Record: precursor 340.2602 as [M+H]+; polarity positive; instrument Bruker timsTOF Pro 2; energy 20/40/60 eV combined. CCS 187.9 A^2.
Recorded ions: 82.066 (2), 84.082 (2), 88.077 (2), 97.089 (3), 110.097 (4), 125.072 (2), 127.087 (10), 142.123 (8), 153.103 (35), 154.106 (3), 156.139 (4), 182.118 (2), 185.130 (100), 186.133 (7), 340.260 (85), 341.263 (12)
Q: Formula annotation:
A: C18H33N3O3
Q: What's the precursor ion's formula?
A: C18H34N3O3+
Q: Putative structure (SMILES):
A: COCCN1CCCC1CNC(=O)N1CCC2(CCOCC2)CC1
Q: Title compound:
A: N-{[1-(2-methoxyethyl)pyrrolidin-2-yl]methyl}-3-oxa-9-azaspiro[5.5]undecane-9-carboxamide
